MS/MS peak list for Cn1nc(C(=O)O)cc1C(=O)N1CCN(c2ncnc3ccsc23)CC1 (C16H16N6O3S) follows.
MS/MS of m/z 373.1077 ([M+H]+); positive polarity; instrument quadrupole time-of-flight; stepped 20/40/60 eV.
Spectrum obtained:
[151.033, 10]
[152.030, 4] <C6H6N3S+>
[153.031, 4] <C6H5N2O3+>
[164.029, 5] <C7H6N3S+>
[178.045, 32] <C8H8N3S+>
[204.060, 7] <C10H10N3S+>
[205.057, 4] <C9H9N4S+>
[219.071, 7] <C10H11N4S+>
[221.087, 12] <C10H13N4S+>
[329.119, 38] <C15H17N6OS+>
[355.098, 5] <C16H15N6O2S+>
[373.108, 100] <C16H17N6O3S+>
Collision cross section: 183.8
